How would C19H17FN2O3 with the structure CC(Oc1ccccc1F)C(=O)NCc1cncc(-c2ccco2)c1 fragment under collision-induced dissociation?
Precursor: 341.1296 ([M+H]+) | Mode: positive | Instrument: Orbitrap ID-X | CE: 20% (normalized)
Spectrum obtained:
# Product m/z	int
172.075	3
173.071	9
230.105	21
341.129	100
